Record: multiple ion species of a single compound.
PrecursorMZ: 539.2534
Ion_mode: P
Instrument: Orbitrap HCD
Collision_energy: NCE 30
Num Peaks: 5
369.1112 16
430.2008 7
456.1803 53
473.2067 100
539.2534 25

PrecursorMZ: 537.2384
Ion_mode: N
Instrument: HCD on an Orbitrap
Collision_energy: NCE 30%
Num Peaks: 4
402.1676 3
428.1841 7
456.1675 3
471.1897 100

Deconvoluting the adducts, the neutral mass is 538.2461 from 539.2534 as [M+H]+, 538.2457 from 537.2384 as [M-H]-.
Elemental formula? C28H35ClN6O3
Fragment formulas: from the [M+H]+ precursor, 473.2067 C23H30ClN6O3+; 456.1803 C23H27ClN5O3+; 430.2008 C22H29ClN5O2+; 369.1112 C19H18ClN4O2+
SMILES: COc1c(Nc2ncc(Cl)c(NC3C4C=CC(C4)C3C(N)=O)n2)ccc2c1CCC(N1CCOCC1)CC2
